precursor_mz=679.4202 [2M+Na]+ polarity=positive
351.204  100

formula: C20H28N2O2
instrument: Bruker timsTOF Pro 2
collision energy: 40 eV
ccs: 258.6
